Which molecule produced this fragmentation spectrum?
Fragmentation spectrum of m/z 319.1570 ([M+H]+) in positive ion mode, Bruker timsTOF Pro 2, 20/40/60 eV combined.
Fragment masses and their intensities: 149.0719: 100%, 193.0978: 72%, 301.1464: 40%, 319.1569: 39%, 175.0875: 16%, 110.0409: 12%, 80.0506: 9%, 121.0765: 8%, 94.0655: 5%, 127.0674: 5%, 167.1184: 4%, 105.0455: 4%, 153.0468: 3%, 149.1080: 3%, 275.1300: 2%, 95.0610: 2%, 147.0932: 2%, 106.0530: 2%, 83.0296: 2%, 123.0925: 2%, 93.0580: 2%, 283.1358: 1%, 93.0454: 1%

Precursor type [M+H]+; M(neutral) = 319.1570 - 1.0073 = 318.1497 Da.
Formula: C16H19FN4O2, +1.6 ppm, RDBE 9 (one of 37 candidates at 10 ppm).
Product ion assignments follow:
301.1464 C16H18FN4O+, loss of water (H2O)
193.0978 C10H13N2O2+, loss of C6H7FN2
167.1184 C9H15N2O+, loss of C7H5FN2O
153.0468 C7H6FN2O+, loss of C9H14N2O
127.0674 C6H8FN2+, loss of C10H12N2O2
121.0765 C7H9N2+, loss of C9H11FN2O2
110.0409 C6H5FN+, loss of C10H15N3O2
94.0655 C6H8N+, loss of C10H12FN3O2
Possible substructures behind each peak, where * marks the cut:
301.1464 *C(C)Cc1c(C(*)C)nn(C)c1C(=O)NCc1ncccc1F
193.0978 *C(=O)c1c2c(nn1C)C(C)OC(C)C2
167.1184 *c1c2c(nn1C)C(C)OC(C)C2
153.0468 *C(=O)NCc1ncccc1F
Output: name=rac-(5R,7S)-N-[(3-fluoropyridin-2-yl)methyl]-2,5,7-trimethyl-2H,4H,5H,7H-pyrano[3,4-c]pyrazole-3-carboxamide; formula=C16H19FN4O2; smiles=CC1Cc2c(nn(C)c2C(=O)NCc2ncccc2F)C(C)O1
